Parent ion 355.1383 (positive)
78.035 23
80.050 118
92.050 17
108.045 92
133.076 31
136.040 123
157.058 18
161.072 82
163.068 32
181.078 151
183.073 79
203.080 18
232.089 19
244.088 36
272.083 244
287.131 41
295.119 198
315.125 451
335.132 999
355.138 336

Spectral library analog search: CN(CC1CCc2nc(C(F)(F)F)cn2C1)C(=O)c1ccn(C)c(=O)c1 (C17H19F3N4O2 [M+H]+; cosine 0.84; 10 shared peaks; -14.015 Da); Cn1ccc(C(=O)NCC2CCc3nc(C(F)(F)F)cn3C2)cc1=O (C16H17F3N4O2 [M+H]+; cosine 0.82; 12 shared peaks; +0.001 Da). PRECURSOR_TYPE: [M+H]+. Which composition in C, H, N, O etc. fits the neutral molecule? C16H17F3N4O2. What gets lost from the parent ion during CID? FH (hydrogen fluoride) to 335.132. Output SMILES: O=C(c1ccn(C)c(=O)c1)N1CCCC(c2ncc(C(F)(F)F)[nH]2)C1. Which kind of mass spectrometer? Bruker timsTOF Pro 2. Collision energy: 20/40/60 eV combined. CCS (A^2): 178.3.
